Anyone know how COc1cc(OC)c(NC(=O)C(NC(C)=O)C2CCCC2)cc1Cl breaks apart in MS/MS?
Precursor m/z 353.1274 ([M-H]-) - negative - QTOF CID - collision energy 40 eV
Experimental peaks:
{197.9965, 100} C8H5ClNO3-|{155.9861, 97}|{182.9730, 60}|{171.0094, 21}|{296.0934, 4}|{311.1166, 3} C15H20ClN2O3-.
CCS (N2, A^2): 187.9
